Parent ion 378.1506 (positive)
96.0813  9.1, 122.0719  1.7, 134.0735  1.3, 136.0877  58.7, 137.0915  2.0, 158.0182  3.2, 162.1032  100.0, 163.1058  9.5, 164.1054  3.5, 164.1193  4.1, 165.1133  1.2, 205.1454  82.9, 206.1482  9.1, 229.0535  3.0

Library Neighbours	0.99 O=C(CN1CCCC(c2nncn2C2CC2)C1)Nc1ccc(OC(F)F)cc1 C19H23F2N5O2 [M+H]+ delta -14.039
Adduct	[M+H]+
Formula	C18H21ClFN5O
Fragments	229.0535 C10H11ClFN2O+; 158.0182 C7H6ClFN+; 96.0813 C6H10N+
Smiles	O=C(CN1CCCC(c2nncn2C2CC2)C1)Nc1cc(Cl)ccc1F
Instrument	Bruker timsTOF Pro 2
Collision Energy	40 eV
Ccs	191.7
